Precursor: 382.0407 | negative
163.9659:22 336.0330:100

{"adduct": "[M+Cl]-", "candidate_formulas": "C12H16ClFN5O2P (-0.3 ppm), C9H19FN3O6PS (-0.9 ppm), C13H18ClN3O4S (+1.9 ppm), C15H14F4NO2P (+4.2 ppm); 55 CHNOPSFCl formulas within 5 ppm", "formula": "C13H18ClN3O4S", "precursor_ion": "C13H18Cl2N3O4S-", "rdbe": "6", "smiles": "CN(CC(=O)N1CCC(Oc2ccncc2Cl)C1)S(C)(=O)=O", "instrument": "Orbitrap ID-X", "collision_energy": "merged NCE 15/20/60"}
